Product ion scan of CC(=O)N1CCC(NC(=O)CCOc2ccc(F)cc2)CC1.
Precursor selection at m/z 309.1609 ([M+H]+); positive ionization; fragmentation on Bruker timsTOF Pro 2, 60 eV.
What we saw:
74.0158  6.4
75.0237  11.4
77.0392  11.0
84.0813  71.9 "C5H10N+"
95.0297  100.0 "C6H4F+"
97.0452  30.4 "C6H6F+"
123.0362  6.9
125.0403  22.4 "C7H6FO+"
